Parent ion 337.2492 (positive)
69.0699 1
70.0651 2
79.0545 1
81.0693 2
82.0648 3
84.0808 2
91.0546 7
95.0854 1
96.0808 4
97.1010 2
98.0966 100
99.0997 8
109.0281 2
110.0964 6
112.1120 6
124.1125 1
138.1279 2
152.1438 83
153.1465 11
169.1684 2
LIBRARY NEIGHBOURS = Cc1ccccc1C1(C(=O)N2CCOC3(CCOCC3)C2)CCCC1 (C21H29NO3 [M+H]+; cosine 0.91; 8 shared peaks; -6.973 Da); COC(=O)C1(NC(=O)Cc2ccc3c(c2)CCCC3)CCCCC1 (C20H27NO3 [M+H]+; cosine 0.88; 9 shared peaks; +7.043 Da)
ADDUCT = [M+H]+
FORMULA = C19H32N2O3
FRAGMENTS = 152.1438 C10H18N+; 98.0966 C6H12N+; 91.0546 C7H7+
NAME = 1-({[1-(cyclopropylmethyl)piperidin-4-yl]methyl}carbamoyl)cycloheptane-1-carboxylic acid
SMILES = O=C(NCC1CCN(CC2CC2)CC1)C1(C(=O)O)CCCCCC1
INSTRUMENT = Bruker timsTOF Pro 2
COLLISION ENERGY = 60 eV
CCS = 181.5
